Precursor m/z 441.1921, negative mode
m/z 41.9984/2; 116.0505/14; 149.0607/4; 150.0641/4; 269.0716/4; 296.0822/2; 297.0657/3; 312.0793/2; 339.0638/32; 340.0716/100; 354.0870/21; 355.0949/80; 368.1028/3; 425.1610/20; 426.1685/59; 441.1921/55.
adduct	[M-H]-
formula	C26H26N4O3
fragments	426.1685 C25H22N4O3-, 355.0949 C21H13N3O3-, 340.0716 C20H10N3O3-
diagnostic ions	41.9984 = cyanate
class	Organoheterocyclic compounds > Indoles and derivatives > N-alkylindoles
groups	imide, methoxy, tertiary amine, benzene ring, indole
name	3-[1-[3-(Dimethylamino)propyl]-5-methoxy-1H-indol-3-yl]-4-(1H-indol-3-yl)-1H-pyrrole-2,5-dione
smiles	C1(=O)NC(=O)C(c2c[nH]c3ccccc23)=C1c1cn(CCCN(C)C)c2ccc(OC)cc12
instrument	Orbitrap ID-X
collision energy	NCE 45%
